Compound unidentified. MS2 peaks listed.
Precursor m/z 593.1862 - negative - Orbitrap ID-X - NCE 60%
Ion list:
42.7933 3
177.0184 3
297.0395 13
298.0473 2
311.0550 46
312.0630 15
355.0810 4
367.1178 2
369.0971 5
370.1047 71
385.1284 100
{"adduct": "[M+HCOO]-", "fragments": "385.1284 C21H21O7-, 370.1047 C20H18O7-, 369.0971 C20H17O7-, 355.0810 C19H15O7-, 312.0630 C17H12O6-, 311.0550 C17H11O6-, 297.0395 C16H9O6-", "formula": "C27H32O12", "class": "Phenylpropanoids and polyketides / Flavonoids", "groups": "phenol; alcohol; methoxy; glycoside; benzene ring", "smiles": "COc1ccc(-c2oc3c(CCC(C)(C)O)c(OC4OC(CO)C(O)C(O)C4O)cc(O)c3c(=O)c2O)cc1", "name": "Maohuoside A"}
